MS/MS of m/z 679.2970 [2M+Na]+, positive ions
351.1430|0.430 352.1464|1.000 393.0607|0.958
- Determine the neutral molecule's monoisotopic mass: 328.1535
- Composition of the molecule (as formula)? C17H20N4O3
- What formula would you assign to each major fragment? 351.1430 C17H20N4NaO3+
- Instrument: Bruker timsTOF Pro 2
- CE: 20/40 eV combined
- CCS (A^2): 234.8
